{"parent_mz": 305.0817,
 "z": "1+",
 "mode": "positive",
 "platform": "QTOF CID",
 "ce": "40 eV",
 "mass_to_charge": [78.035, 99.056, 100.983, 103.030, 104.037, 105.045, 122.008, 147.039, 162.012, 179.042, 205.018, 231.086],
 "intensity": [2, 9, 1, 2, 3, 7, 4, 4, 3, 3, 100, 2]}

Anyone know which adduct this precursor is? [M+H]+
Molecular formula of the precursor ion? C12H13N6O2S+
Based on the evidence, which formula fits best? C12H12N6O2S
Output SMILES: O=C1CN(C(=O)Nc2nnc(-c3ccccn3)s2)CCN1
